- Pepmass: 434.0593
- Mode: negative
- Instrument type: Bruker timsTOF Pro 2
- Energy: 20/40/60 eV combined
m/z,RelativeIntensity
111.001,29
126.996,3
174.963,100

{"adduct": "[M-H]-", "candidate_formulas": "C16H12F2N7O4P (+2.1 ppm), C19H18ClN3O5S (+2.3 ppm), C15H18ClN3O10 (-3.4 ppm), C20H16F3N3OS2 (-4.9 ppm), C19H15ClFN3O6 (+7.4 ppm); 304 CHNOPSFCl formulas within 10 ppm", "formula": "C19H18ClN3O5S", "fragments": "174.963 C6H4ClO2S-, 111.001 C6H4Cl-", "smiles": "Cc1c(N(C)S(=O)(=O)c2ccc(Cl)c(C(=O)O)c2)c(=O)n(-c2ccccc2)n1C"}
